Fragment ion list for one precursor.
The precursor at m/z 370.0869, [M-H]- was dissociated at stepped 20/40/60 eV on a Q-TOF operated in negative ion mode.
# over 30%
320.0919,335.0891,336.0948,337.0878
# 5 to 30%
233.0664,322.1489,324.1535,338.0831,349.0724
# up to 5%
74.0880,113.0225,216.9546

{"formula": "C15H16ClF2N5O2", "smiles": "C1NC(C(=O)NCc2c(Cl)cccc2OC(F)F)Cn2c(C)nnc21"}
